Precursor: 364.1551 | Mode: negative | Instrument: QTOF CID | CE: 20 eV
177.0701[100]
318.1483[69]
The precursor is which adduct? [M+HCOO]-
Calculate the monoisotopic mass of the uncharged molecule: 319.1566
Which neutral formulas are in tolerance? C11H19F2N7O2 (+0.2 ppm), C13H25N3O4S (+1.0 ppm), C17H17N7 (+7.4 ppm), C9H21N9O2S (+9.4 ppm); 30 CHNOPSFCl formulas within 10 ppm
From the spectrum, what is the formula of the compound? C13H25N3O4S
Which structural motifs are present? sulfonamide, urea
Candidate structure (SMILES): CC1(C)OCCC1NC(=O)N1CCCN(S(C)(=O)=O)CC1
What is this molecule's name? N-(2,2-dimethyloxolan-3-yl)-4-methanesulfonyl-1,4-diazepane-1-carboxamide
